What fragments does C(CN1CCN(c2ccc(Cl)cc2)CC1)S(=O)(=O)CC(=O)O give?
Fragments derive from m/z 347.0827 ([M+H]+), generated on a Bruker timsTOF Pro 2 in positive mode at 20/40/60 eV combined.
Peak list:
large | 154.043 [C8H9ClN+]; 347.083 [C14H20ClN2O4S+]
medium | 138.011 [C7H5ClN+]; 166.043 [C9H9ClN+]; 194.061; 209.085; 303.095 [C13H20ClN2O2S+]
small | 119.074 [C8H9N+]
CCS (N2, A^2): 181.0
